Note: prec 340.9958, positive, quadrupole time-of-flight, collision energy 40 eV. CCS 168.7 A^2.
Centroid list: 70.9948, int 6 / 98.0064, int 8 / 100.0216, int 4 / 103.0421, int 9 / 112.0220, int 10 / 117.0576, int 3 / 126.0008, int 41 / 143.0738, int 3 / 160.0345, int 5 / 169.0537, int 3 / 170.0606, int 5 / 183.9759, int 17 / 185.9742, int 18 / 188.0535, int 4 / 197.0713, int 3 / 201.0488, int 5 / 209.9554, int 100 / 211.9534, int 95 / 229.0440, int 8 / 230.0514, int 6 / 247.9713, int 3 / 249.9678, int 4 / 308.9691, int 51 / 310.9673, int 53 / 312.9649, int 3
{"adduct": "[M+H]+", "precursor_ion": "C13H14BrN2O2S+", "formula": "C13H13BrN2O2S", "groups": "amide, methoxy, benzene ring, thiazole, aryl bromide", "smiles": "s1cnc(C)c1C(=O)Nc1cccc(Br)c1COC"}
